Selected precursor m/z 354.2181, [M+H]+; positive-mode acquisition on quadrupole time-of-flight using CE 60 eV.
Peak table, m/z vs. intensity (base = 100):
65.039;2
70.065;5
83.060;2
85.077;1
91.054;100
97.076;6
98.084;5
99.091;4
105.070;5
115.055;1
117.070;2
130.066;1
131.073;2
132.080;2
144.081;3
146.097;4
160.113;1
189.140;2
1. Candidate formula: C21H27N3O2
2. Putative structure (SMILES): c1(OCC)ccccc1NC(=O)CN1CCN(Cc2ccccc2)CC1
